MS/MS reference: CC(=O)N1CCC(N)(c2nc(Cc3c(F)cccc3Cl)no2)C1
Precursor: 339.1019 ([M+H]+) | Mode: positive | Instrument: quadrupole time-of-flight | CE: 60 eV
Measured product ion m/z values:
68.0495:10[C4H6N+] 83.0604:4[C4H7N2+] 85.0760:100[C4H9N2+] 96.0443:3[C5H6NO+] 107.0292:8[C7H4F+] 108.0367:4[C7H5F+] 116.9904:2 143.0063:68[C7H5ClF+] 150.0598:4
